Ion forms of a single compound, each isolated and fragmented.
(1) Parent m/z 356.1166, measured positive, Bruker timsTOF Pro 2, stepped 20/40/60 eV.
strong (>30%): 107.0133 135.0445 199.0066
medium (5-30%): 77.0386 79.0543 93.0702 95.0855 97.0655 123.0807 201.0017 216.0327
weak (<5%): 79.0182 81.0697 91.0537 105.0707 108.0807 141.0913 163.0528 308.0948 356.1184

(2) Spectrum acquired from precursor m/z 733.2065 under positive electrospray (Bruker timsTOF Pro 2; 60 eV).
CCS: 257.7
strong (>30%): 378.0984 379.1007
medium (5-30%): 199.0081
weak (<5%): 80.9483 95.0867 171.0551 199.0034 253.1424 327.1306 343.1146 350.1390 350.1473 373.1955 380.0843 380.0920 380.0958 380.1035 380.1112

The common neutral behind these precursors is 355.1093 from 356.1166 as [M+H]+, 355.1086 from 733.2065 as [2M+Na]+.
{"formula": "C16H21NO6S", "fragments": "from the [2M+Na]+ precursor, 378.0984 C16H21NNaO6S+, 199.0034 C6H8NaO4S+", "smiles": "O=S(=O)(NC1CC(O)C12CCOCC2)c1cccc2c1OCCO2"}
